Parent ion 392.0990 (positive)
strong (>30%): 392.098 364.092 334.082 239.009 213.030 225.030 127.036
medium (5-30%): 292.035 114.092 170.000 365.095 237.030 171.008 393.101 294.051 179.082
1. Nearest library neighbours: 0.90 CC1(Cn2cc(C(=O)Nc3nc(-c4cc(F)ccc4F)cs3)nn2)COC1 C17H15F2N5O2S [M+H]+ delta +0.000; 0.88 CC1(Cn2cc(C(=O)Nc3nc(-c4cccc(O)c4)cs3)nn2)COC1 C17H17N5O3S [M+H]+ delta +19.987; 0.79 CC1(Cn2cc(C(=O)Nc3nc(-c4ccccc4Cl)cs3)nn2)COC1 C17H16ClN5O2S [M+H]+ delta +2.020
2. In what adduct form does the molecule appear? [M+H]+
3. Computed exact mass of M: 391.0915
4. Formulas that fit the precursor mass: C17H15F2N5O2S (+0.7 ppm), C16H17ClF3N3O3 (+1.7 ppm), C11H21Cl2F2N7S (-1.8 ppm), C13H21Cl2F6NO (+3.3 ppm); 160 CHNOPSFCl formulas within 10 ppm
5. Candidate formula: C17H15F2N5O2S
6. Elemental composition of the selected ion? C17H16F2N5O2S+
7. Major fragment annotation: 239.009 C10H5F2N2OS+; 213.030 C9H7F2N2S+
8. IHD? 12
9. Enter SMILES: CC1(Cn2cc(C(=O)Nc3nc(-c4ccc(F)c(F)c4)cs3)nn2)COC1
10. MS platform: Bruker timsTOF Pro 2
11. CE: stepped 20/40/60 eV
12. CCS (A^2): 196.3
